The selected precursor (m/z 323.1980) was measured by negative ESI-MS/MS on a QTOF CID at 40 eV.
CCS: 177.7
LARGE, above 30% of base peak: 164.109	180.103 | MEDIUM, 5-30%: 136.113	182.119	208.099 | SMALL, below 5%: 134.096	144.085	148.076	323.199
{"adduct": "[M-H]-", "formula": "C17H28N2O4", "smiles": "CC1CN(C(=O)CN2C(C(=O)O)CC3CCCCC32)CC(C)O1"}
